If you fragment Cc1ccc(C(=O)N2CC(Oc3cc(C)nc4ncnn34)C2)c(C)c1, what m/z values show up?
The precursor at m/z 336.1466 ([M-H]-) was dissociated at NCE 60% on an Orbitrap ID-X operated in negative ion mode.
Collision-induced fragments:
strong (>30%): 173.0707 66.0090 41.9980 41.0139
medium (5-30%): 90.0341 107.0241
